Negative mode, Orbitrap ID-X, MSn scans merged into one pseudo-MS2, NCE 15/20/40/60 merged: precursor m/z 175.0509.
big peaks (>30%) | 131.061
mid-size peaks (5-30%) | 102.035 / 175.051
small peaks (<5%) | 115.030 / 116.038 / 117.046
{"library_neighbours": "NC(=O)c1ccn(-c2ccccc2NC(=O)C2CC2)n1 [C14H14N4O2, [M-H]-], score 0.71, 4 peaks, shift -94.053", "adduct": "[M-H]-", "formula": "C9H8N2O2", "fragments": "131.061 C8H7N2-; 117.046 C7H5N2-; 102.035 C7H4N-", "neutral_losses": "CO2 (carbon dioxide) to 131.061", "groups": "carboxylic acid, benzene ring, pyrazole", "smiles": "c1nn(CC(=O)O)c2ccccc12"}
